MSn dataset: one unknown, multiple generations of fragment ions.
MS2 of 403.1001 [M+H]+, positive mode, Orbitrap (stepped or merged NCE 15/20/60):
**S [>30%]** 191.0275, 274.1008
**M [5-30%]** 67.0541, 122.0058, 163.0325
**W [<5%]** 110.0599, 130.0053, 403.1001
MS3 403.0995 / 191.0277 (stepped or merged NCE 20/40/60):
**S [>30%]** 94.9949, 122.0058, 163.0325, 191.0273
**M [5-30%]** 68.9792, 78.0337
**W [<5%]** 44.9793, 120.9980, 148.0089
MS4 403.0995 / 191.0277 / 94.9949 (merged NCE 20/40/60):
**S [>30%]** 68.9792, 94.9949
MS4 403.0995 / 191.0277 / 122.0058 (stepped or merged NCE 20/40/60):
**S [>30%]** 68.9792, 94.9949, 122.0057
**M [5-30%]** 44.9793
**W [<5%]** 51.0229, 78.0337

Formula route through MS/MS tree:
C19H20ClN4O2S+, minus C10H13ClN2O gives C9H7N2OS+
formula: C19H19ClN4O2S
smiles: Cn1nc(-c2cccs2)cc1C(=O)N1CCCC(Oc2ccncc2Cl)C1
